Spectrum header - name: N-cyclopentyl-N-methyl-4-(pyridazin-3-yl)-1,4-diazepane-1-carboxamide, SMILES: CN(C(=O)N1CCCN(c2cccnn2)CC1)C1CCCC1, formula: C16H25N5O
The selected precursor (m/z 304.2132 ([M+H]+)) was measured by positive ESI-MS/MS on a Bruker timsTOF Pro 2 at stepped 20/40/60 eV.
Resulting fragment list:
**small** 177.0782 [C8H9N4O+]; 120.0566 [C6H6N3+]; 236.1512 [C11H18N5O+]; 247.1923; 108.0565 [C5H6N3+]
**medium** 126.0922 [C7H12NO+]; 179.1301 [C9H15N4+]; 122.0725 [C6H8N3+]; 136.0878 [C7H10N3+]; 134.0721 [C7H8N3+]
**large** 304.2135 [C16H26N5O+]; 205.1093 [C10H13N4O+]
